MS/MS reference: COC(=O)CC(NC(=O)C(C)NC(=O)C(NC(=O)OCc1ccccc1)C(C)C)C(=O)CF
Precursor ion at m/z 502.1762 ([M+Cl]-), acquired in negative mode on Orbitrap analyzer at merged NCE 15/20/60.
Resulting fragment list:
strong (>30%): 358.1404 110.0243
medium (5-30%): 338.1344 502.1745 212.1034 141.0665
weak (<5%): 169.0488 169.0978 142.0505
